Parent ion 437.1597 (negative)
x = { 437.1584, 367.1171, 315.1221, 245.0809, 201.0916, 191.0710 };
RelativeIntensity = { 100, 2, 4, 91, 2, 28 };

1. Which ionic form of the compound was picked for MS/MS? [M-H]-
2. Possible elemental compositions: C17H30N2O9S (-0.5 ppm), C11H20F6N10O2 (-1.2 ppm), C25H26O7 (-2.0 ppm), C14H31FN2O10S (-3.1 ppm), C18H32ClN2O6P (-3.8 ppm); 109 CHNOPSFCl formulas within 5 ppm
3. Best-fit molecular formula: C25H26O7
4. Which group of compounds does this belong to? Flavonoids / Flavones
5. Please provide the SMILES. c1(CC(O)C(=C)C)c(O)cc(O)c2c(=O)c(CC=C(C)C)c(-c3ccc(O)cc3O)oc12
6. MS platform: Orbitrap ID-X
7. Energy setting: 20% (normalized)
